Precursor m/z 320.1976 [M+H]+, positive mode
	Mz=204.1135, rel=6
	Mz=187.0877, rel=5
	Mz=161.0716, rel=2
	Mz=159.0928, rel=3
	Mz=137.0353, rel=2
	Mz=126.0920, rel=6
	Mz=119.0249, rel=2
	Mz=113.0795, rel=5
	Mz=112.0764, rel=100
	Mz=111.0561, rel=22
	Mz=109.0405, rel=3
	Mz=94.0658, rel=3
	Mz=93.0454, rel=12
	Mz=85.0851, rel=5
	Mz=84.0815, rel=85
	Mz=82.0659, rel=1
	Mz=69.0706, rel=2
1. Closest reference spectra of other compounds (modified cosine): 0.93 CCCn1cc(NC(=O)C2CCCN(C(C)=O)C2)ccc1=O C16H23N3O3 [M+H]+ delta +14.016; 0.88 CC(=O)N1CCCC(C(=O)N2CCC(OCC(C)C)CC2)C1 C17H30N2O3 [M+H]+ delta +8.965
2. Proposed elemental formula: C17H25N3O3
3. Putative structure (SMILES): CC(=O)N1CCCC(C(=O)Nc2ccc(OCC(C)C)nc2)C1
4. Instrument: Bruker timsTOF Pro 2
5. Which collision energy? 60 eV
6. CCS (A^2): 182.1
